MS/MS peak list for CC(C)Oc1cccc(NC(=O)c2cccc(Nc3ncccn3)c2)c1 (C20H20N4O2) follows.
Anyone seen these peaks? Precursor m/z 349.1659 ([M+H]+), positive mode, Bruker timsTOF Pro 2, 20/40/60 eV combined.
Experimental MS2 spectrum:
92.050[3] | 116.050[2] | 143.061[8] | 144.058[2] | 169.064[2] | 170.072[86] | 172.087[6] | 198.067[100] | 307.120[10] | 349.166[19]
Collision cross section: 182.7
